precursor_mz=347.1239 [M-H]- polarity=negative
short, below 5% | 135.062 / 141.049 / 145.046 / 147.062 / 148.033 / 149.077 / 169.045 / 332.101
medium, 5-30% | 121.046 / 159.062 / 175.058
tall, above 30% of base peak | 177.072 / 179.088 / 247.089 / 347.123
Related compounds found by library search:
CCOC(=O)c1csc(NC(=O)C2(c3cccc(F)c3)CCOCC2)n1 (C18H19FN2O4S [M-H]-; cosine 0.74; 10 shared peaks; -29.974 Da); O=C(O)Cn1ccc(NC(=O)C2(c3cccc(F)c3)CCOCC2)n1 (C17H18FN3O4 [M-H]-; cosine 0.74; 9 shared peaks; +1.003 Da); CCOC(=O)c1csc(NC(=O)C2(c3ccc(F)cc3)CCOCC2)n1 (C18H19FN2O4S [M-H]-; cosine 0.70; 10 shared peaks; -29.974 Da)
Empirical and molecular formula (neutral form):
C18H21FN2O2S
Resolved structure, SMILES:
CC(C)c1cnc(NC(=O)C2(c3ccc(F)cc3)CCOCC2)s1
Instrument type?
Bruker timsTOF Pro 2
Energy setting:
40 eV
CCS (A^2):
197.3
